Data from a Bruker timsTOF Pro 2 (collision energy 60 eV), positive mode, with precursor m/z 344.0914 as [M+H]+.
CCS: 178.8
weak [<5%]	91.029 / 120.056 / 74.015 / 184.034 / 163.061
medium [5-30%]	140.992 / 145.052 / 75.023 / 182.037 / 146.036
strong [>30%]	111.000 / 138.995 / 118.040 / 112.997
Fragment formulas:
182.037 C9H9ClNO+; 146.036 C7H4N3O+; 145.052 C7H5N4+; 138.995 C7H4ClO+; 120.056 C6H6N3+; 118.040 C6H4N3+; 111.000 C6H4Cl+; 75.023 C6H3+
Anyone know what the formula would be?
C16H14ClN5O2
Number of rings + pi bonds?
12
Structural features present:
amide; benzene ring; imidazole; aryl chloride
Substance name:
4-chloro-N-[2-({imidazo[1,2-a]pyrazin-8-yl}formamido)ethyl]benzamide
Structure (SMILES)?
O=C(NCCNC(=O)c1nccn2ccnc12)c1ccc(Cl)cc1
